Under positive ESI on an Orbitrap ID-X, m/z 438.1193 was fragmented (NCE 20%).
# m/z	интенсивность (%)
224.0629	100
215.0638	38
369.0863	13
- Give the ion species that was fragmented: [M+H]+
- Possible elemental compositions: C22H17F2N5OS (-0.4 ppm), C11H26Cl2FN9S2 (+1.5 ppm), C14H29FNO7PS2 (+3.0 ppm); 120 CHNOPSFCl formulas within 5 ppm
- Anyone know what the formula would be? C22H17F2N5OS
- Annotate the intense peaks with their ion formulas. 369.0863 C20H15F2N2OS+; 224.0629 C10H8F2N3O+; 215.0638 C12H11N2S+
- What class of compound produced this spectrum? Benzenoids > Benzene and substituted derivatives > Phenylpropanes
- Name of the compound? Isavuconazole
- Which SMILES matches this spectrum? CC(c1nc(-c2ccc(C#N)cc2)cs1)C(O)(Cn1cncn1)c1cc(F)ccc1F
